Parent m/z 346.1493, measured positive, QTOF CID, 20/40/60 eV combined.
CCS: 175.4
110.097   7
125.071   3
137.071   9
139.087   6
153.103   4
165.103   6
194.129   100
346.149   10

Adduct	[M+H]+
Candidate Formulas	C14H18F3N5O2 (+2.2 ppm), C9H19ClF3N9 (+4.7 ppm), C13H22F3NO6 (+6.1 ppm); 57 CHNOPSFCl formulas within 10 ppm
Formula	C14H18F3N5O2
Precursor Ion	C14H19F3N5O2+
Fragments	194.129 C10H16N3O+; 165.103 C9H13N2O+; 153.103 C8H13N2O+; 139.087 C7H11N2O+; 137.071 C7H9N2O+; 125.071 C6H9N2O+; 110.097 C7H12N+
Rdbe	7
Smiles	Cc1nnc(C2CCCN(Cc3nc(CC(F)(F)F)no3)C2C)o1
